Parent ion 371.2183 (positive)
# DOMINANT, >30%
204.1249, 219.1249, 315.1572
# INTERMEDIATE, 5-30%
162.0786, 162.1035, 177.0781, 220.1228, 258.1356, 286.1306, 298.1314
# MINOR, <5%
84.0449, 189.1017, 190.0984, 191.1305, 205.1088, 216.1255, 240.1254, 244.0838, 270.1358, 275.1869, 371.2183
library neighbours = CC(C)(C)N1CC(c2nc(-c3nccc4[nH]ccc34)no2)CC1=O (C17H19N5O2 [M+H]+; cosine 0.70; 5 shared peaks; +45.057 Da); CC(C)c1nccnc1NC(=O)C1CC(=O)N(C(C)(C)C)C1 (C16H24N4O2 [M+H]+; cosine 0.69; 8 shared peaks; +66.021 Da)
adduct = [M+H]+
formula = C19H26N6O2
precursor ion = C19H27N6O2+
fragments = 315.1572 C15H19N6O2+; 286.1306 C14H16N5O2+; 258.1356 C13H16N5O+; 219.1249 C11H15N4O+; 204.1249 C10H14N5+
neutral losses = C4H8 (butene) to 315.1572
smiles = CC(C)c1cc(NC(=O)C2CC(=O)N(C(C)(C)C)C2)n(-c2ncccn2)n1
name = 1-tert-butyl-5-oxo-N-[3-(propan-2-yl)-1-(pyrimidin-2-yl)-1H-pyrazol-5-yl]pyrrolidine-3-carboxamide
instrument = Bruker timsTOF Pro 2
collision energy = 40 eV
ccs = 189.4
